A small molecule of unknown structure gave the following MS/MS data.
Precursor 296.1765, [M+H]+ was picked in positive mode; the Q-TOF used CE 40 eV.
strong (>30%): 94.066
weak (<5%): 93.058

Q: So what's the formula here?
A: C18H21N3O
Q: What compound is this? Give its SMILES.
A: Cn1cccc1CN1CCCC(c2nc3ccccc3o2)C1
